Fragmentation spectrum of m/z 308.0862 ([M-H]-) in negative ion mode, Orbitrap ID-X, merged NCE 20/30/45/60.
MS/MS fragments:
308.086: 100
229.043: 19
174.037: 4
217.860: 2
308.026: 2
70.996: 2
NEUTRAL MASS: 309.0936
FORMULA: C17H15N3OS
RDBE: 12
SMILES: Cc1csc(-c2ccc(CNC(=O)c3cccnc3)cc2)n1
NAME: N-{[4-(4-METHYL-1,3-THIAZOL-2-YL)PHENYL]METHYL}PYRIDINE-3-CARBOXAMIDE
